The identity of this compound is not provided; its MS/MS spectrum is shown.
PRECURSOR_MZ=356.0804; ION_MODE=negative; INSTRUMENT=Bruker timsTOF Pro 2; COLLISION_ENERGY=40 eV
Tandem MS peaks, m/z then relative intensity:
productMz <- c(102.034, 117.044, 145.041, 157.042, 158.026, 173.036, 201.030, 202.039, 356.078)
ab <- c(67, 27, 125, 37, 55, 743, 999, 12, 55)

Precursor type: [M-H]-. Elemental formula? C18H16ClN3O3. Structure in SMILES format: CN(Cc1ccc(Cl)cc1)C(=O)Cn1c(=O)[nH]c(=O)c2ccccc21.
